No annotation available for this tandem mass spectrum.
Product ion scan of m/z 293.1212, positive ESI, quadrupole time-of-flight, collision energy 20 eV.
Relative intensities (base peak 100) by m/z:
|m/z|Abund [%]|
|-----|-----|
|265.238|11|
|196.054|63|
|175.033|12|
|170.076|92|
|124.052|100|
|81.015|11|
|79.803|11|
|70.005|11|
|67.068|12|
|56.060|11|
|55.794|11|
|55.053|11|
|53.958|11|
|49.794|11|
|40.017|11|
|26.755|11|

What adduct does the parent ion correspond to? [M+H]+. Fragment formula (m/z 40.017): C2H2N+. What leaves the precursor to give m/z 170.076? C5H5N3O. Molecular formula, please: C14H14F2N4O. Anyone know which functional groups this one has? urea, benzene ring, pyrazole, aryl fluoride. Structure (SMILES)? O=C(NCc1cc[nH]n1)N1CCc2c(F)ccc(F)c2C1.
